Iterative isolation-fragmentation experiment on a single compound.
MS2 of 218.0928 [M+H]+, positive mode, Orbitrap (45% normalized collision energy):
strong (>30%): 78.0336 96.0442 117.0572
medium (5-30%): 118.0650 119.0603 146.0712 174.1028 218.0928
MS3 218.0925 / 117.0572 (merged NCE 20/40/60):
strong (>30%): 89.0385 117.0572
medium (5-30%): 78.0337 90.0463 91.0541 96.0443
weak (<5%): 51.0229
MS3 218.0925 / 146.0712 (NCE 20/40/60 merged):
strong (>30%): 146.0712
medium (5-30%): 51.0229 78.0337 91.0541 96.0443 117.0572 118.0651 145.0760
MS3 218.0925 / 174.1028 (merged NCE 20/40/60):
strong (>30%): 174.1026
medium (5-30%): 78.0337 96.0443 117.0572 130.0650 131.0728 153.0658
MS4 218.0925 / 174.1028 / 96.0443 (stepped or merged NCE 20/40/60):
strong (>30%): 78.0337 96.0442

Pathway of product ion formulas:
C11H12N3O2+, minus C3H4O2 gives C8H8N3+
C11H12N3O2+, minus CO2 gives C10H12N3+
formula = C11H11N3O2
smiles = n1cc(C(=O)O)c(CC)n1-c1ccccn1
